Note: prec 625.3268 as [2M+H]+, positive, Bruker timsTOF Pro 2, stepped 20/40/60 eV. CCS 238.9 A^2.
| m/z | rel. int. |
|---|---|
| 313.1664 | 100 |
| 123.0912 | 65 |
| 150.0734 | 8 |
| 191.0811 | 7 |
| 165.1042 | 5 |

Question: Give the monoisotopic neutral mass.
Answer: 312.1586
Question: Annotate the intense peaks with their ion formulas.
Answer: 313.1664 C17H21N4O2+, 191.0811 C10H11N2O2+, 123.0912 C7H11N2+
Question: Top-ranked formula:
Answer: C17H20N4O2
Question: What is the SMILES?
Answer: COc1ccccc1-c1noc(CC(C)c2c(C)n[nH]c2C)n1
